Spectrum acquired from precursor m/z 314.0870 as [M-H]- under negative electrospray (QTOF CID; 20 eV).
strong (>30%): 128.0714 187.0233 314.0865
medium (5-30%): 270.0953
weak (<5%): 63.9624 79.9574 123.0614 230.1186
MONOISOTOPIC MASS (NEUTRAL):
315.0941
PRECURSOR_FORMULA:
C14H17FNO4S-
Main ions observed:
270.0953 C13H17FNO2S-; 187.0233 C8H8FO2S-; 128.0714 C6H10NO2-
Looking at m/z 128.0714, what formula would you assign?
C6H10NO2-
What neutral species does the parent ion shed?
CO2 (carbon dioxide) to 270.0953
Which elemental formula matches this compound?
C14H18FNO4S
Number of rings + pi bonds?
6
Substructure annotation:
carboxylic acid, sulfonamide, benzene ring, piperidine, aryl fluoride
Structure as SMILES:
Cc1ccc(CS(=O)(=O)N2CCCCC2C(=O)O)c(F)c1
